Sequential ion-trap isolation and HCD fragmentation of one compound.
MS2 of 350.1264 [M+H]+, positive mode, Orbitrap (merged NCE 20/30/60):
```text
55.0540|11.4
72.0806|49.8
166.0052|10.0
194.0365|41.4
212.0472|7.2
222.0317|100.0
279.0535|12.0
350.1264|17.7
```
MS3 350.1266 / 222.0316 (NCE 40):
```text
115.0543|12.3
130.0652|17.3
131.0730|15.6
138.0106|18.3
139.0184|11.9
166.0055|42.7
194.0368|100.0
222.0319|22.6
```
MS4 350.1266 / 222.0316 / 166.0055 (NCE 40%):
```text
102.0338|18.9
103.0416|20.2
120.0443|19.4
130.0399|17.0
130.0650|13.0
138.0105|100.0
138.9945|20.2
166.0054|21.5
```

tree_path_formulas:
C17H21ClN3O3+, minus C6H12N2O gives C11H9ClNO2+, minus C3H4O gives C8H5ClNO+
Formula: C17H20ClN3O3. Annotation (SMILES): CC1(C)CNC(=O)CN1C(=O)c1cc(N2CCCC2=O)ccc1Cl.
